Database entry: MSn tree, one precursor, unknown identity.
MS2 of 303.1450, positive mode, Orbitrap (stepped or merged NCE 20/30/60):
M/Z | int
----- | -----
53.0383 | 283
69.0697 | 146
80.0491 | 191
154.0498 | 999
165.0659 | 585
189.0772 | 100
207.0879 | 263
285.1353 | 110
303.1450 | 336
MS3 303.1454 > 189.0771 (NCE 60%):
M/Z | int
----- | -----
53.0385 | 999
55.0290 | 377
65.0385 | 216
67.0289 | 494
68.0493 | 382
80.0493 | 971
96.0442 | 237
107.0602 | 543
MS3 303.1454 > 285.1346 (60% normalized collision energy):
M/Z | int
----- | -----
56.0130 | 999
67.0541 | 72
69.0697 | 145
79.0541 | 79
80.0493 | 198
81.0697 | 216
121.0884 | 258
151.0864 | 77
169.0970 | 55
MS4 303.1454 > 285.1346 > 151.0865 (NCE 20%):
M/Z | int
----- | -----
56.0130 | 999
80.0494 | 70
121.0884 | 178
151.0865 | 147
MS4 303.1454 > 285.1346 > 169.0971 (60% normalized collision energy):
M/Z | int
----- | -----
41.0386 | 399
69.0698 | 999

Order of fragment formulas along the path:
C15H19N4O3+ -(C6H10O2)-> C9H9N4O+
C15H19N4O3+ -(H2O)-> C15H17N4O2+ -(C7H6N2O)-> C8H11N2O+
1. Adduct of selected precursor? [M+H]+
2. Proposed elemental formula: C15H18N4O3
3. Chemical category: Organic acids and derivatives > Carboxylic acids and derivatives > Carboxylic acid derivatives
4. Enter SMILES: O=C(NCc1noc(C2CCCC2)n1)c1coc(C2CC2)n1
